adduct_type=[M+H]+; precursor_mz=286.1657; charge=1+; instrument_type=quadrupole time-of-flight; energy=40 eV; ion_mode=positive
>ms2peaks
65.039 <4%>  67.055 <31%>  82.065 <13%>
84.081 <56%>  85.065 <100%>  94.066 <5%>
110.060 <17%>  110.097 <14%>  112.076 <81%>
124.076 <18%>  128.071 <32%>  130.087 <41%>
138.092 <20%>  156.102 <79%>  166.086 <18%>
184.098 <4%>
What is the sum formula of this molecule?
C14H23NO5
Write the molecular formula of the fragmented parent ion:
C14H24NO5+
Fragment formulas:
156.102 C8H14NO2+; 112.076 C6H10NO+; 85.065 C5H9O+
Diagnostic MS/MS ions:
84.081 = tetrahydropyridinium (piperidine type)
Predicted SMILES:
CC(OCC1CCCO1)C(=O)N1CCCC(C(=O)O)C1
